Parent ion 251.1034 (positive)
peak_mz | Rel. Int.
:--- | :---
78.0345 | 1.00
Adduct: [M+H]+
Formula: C12H14N2O4
Fragments: 78.0345 C5H4N+
Rdbe: 7
Smiles: c1ccnc(C(=O)N2CC(C)OC(C(=O)O)C2)c1
Name: rac-(2R,6R)-6-methyl-4-(pyridine-2-carbonyl)morpholine-2-carboxylic acid
Instrument: Bruker timsTOF Pro 2
Collision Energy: 60 eV
Ccs: 151.2
